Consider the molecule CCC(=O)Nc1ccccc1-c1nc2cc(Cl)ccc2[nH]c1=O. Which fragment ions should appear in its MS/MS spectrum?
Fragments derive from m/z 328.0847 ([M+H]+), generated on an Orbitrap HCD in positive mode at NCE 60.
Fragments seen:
MAJOR, > 30 %:
209.0950 244.0639 [C13H11ClN3+] 254.0483 [C14H9ClN3+]
MODERATE, 5–30 %:
57.0334 [C3H5O+] 92.0494 [C6H6N+] 120.0443 [C7H6NO+] 153.0214 [C7H6ClN2+] 219.0794 255.0321 [C14H8ClN2O+] 272.0590 [C14H11ClN3O+]
MINOR, ≤ 5 %:
65.0385 94.0651 [C6H8N+] 110.0600 126.0104 179.0009 [C8H4ClN2O+] 197.0112 218.0717 [C14H8N3+]
